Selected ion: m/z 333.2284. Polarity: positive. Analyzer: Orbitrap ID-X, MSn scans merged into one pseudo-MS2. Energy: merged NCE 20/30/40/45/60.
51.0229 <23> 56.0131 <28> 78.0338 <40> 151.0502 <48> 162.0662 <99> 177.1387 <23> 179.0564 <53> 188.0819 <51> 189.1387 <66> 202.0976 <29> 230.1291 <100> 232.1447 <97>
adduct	[M+H]+
candidate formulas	C18H28N4O2 (-0.3 ppm), C18H36OS2 (+1.1 ppm), C11H28N10S (-2.4 ppm), C17H32O6 (+3.7 ppm); 8 CHNOPSFCl formulas within 5 ppm
formula	C18H28N4O2
fragments	232.1447 C13H18N3O+; 230.1291 C13H16N3O+; 202.0976 C11H12N3O+; 189.1387 C12H17N2+; 188.0819 C10H10N3O+; 162.0662 C8H8N3O+; 78.0338 C5H4N+; 56.0131 C2H2NO+
groups	alcohol, urea, pyridine, piperidine
smiles	N1(C(=O)NCc2ccc(N3CCC(C)CC3)nc2)CCC(O)CC1
